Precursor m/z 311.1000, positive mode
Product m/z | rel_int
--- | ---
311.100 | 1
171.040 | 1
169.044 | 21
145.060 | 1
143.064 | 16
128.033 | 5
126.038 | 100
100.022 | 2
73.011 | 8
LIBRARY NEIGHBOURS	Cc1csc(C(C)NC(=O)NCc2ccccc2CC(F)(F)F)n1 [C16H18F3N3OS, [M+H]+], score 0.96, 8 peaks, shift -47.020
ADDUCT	[M+H]+
NEUTRAL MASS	310.0922
CANDIDATE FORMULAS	C13H18N4OS2 (+1.7 ppm), C18H15FN2S (-4.1 ppm), C12H14F4N2O3 (-4.3 ppm), C12H15ClN6O2 (-5.7 ppm), C12H22O5S2 (+6.0 ppm); 58 CHNOPSFCl formulas within 10 ppm
FORMULA	C13H18N4OS2
FRAGMENTS	169.044 C7H9N2OS+; 143.064 C6H11N2S+; 126.038 C6H8NS+
RDBE	7
SMILES	Cc1csc(C(C)NC(=O)NC(C)c2nc(C)cs2)n1
INSTRUMENT	Bruker timsTOF Pro 2
COLLISION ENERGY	stepped 20/40/60 eV
CCS	169.3
